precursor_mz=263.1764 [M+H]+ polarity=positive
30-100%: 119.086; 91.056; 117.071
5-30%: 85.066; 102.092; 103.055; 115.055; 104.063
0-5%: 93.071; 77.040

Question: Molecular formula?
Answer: C15H22N2O2
Question: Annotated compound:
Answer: 3-[(2-ethylphenyl)methyl]-1-(oxan-4-yl)urea
Question: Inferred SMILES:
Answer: CCc1ccccc1CNC(=O)NC1CCOCC1
Question: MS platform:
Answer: Bruker timsTOF Pro 2
Question: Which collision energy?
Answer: 40 eV
Question: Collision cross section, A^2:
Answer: 161.2
